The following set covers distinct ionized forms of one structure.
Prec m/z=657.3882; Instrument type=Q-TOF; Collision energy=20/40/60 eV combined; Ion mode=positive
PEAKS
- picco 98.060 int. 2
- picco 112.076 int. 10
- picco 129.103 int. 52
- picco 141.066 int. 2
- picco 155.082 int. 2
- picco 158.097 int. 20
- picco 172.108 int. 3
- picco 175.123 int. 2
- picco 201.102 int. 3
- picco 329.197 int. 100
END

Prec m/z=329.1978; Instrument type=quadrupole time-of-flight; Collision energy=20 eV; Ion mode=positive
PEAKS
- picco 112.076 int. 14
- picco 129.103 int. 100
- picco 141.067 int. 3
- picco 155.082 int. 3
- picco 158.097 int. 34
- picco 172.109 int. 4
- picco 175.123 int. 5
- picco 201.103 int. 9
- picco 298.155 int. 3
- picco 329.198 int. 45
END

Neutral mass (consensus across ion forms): 328.1905 from 657.3882 as [2M+H]+, 328.1905 from 329.1978 as [M+H]+
formula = C18H24N4O2
fragments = from the [M+H]+ precursor, 201.103 C12H13N2O+; 175.123 C11H15N2+; 158.097 C11H12N+; 129.103 C6H13N2O+; 112.076 C6H10NO+
smiles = Cc1cccc2c(CCNC(=O)NC3CCC(=O)N(C)C3)c[nH]c12
